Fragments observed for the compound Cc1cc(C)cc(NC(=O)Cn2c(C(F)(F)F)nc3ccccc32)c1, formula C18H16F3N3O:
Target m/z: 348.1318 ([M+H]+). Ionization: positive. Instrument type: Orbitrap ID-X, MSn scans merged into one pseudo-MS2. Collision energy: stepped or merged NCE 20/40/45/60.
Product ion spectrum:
strong (>30%): 134.0963 [C9H12N+] 348.1312 [C18H17F3N3O+]
medium (5-30%): 79.0541 91.0541 [C7H7+] 95.0490 105.0697 [C8H9+] 107.0854 [C8H11+] 118.0651 [C8H8N+] 147.0678 [C9H9NO+] 162.0913 [C10H12NO+] 167.0415 [C8H5F2N2+] 187.0477 [C8H6F3N2+]
